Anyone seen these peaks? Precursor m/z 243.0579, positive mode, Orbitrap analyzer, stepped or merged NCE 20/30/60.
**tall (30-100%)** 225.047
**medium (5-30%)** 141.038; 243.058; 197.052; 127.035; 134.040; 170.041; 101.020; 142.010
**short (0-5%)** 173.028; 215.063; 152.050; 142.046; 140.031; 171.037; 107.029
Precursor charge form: [M+H]+. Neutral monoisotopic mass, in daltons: 242.0503. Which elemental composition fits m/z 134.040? C8H5FN+. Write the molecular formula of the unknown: C10H8F2N2O3. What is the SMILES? O=C(O)c1cc(N2CCNC2=O)c(F)cc1F.
